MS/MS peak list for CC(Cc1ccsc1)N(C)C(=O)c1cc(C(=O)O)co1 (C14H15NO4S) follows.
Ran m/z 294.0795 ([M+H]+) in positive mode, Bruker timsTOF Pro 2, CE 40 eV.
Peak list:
dominant (> 30 %): m/z 97.0111	139.0030
intermediate (5–30 %): m/z 120.9925	125.0423
minor (≤ 5 %): m/z 91.0548	92.9975	170.0452
